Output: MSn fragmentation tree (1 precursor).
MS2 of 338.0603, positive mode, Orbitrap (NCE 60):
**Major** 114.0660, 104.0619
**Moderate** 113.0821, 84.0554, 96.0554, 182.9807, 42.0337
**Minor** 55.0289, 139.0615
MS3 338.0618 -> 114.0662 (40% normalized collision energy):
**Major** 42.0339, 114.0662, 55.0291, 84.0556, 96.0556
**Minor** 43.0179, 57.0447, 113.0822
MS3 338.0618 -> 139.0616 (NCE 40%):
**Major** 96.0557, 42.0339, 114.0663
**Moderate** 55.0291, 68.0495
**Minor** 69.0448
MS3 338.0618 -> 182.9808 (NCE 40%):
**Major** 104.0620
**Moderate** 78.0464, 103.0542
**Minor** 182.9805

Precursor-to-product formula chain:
C13H17BrN5O+ -(C8H10BrN)-> C5H7N4O+
C13H17BrN5O+ -(C5H9N5O)-> C8H8Br+
{"adduct": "[M+H]+", "formula": "C13H16BrN5O", "smiles": "Cc1nc(CNC(=O)NC(C)c2ccc(Br)cc2)n[nH]1", "name": "1-[1-(4-bromophenyl)ethyl]-3-[(3-methyl-1H-1,2,4-triazol-5-yl)methyl]urea"}
